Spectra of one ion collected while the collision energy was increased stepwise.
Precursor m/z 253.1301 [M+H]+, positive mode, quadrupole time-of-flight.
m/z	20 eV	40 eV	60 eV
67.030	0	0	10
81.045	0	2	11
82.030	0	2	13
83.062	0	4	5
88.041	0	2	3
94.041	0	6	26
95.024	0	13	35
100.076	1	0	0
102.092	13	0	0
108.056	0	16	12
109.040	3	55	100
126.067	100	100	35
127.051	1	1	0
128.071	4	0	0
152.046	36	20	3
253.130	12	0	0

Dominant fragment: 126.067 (C5H8N3O+) at low energy, 109.040 (C5H5N2O+) at high energy.
Question: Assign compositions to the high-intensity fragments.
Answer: 152.046 C6H6N3O2+; 126.067 C5H8N3O+; 109.040 C5H5N2O+; 108.056 C5H6N3+; 102.092 C5H12NO+; 95.024 C4H3N2O+; 94.041 C4H4N3+; 82.030 C4H4NO+
Question: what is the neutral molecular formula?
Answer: C11H16N4O3
Question: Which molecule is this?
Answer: 3-cyclopropyl-3-(2-hydroxyethyl)-1-(2-methoxypyrimidin-4-yl)urea
Question: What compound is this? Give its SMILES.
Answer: COc1nccc(NC(=O)N(CCO)C2CC2)n1
